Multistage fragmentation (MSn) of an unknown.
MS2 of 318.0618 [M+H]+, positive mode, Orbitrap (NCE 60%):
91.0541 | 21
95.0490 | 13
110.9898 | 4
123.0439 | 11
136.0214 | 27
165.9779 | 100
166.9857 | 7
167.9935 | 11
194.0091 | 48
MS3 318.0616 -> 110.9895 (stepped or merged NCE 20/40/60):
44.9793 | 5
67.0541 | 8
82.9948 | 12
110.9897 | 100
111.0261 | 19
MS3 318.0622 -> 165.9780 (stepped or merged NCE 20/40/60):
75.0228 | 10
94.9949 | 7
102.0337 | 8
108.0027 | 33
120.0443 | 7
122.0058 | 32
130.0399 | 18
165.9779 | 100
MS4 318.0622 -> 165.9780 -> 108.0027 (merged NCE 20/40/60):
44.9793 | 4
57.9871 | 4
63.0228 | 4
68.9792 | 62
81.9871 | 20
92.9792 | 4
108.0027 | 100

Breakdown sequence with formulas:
C16H16NO2S2+ -(C9H12O2)-> C7H4NS2+
What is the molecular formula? C16H15NO2S2. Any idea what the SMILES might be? COc1ccc(OCCSc2nc3ccccc3s2)cc1. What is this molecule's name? 2-{[2-(4-methoxyphenoxy)ethyl]sulfanyl}-1,3-benzothiazole.
